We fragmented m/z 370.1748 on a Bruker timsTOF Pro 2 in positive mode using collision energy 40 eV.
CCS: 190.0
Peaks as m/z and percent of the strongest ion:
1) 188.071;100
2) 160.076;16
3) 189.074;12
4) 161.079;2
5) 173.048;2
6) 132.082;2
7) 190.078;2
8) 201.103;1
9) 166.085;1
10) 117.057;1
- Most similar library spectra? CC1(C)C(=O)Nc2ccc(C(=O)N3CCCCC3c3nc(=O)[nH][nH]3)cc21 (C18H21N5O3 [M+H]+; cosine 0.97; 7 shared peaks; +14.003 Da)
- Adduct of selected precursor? [M+H]+
- Suggest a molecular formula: C18H22F3N3O2
- Annotate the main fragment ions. 188.071 C11H10NO2+; 160.076 C10H10NO+
- Deduced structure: c12cc(C(=O)NCC3CCN(CC(F)(F)F)C3)ccc1C(C)(C)C(=O)N2
